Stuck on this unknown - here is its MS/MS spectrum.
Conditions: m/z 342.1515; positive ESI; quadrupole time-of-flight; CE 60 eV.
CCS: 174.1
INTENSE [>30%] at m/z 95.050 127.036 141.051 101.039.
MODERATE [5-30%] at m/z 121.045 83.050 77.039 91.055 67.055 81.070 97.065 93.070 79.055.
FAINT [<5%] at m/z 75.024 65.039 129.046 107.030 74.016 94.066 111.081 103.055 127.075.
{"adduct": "[M+H]+", "neutral_mass": "341.1439", "diagnostic_ions": "91.055 = benzyl/tropylium", "formula": "C17H21F2NO4", "rdbe": "7", "smiles": "O=C(CCc1ccc(F)cc1F)NCC(C(=O)O)C1CCOCC1"}
